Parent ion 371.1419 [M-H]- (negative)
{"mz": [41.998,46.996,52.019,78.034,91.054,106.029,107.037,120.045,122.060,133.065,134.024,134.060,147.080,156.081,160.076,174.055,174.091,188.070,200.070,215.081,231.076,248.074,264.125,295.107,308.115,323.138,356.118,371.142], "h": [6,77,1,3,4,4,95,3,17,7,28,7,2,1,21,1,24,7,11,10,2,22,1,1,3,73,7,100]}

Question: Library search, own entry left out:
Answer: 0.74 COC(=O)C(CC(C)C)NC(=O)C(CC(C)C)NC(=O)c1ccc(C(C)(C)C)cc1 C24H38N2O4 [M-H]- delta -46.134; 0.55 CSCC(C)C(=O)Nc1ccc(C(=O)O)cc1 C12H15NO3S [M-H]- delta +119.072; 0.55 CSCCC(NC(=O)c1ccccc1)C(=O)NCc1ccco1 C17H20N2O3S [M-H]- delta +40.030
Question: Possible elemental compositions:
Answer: C22H25ClO3 (-0.1 ppm), C13H27ClFN4O3P (-0.4 ppm), C16H25F4O3P (+3.8 ppm), C20H24N2O3S (-4.3 ppm); 46 CHNOPSFCl formulas within 5 ppm
Question: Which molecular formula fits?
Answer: C20H24N2O3S
Question: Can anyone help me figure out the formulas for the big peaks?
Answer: 323.138 C19H19N2O3-; 107.037 C6H5NO-; 46.996 CH3S-
Question: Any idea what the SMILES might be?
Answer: COc1ccc(NC(=O)C(CCSC)NC(=O)c2ccc(C)cc2)cc1
Question: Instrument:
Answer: Orbitrap ID-X
Question: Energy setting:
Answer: stepped or merged NCE 20/30/60
